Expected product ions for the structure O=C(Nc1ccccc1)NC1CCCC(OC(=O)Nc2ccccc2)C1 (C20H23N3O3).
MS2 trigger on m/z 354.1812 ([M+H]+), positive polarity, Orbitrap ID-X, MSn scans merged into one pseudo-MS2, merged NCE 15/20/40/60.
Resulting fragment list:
77.0384|0.61 "C6H5+"
81.0697|0.89 "C6H9+"
94.0650|0.72 "C6H8N+"
120.0442|0.99 "C7H6NO+"
137.0708|0.93 "C7H9N2O+"
138.0548|0.80 "C7H8NO2+"
142.0861|0.74 "C7H12NO2+"
217.1337|1.00 "C13H17N2O+"
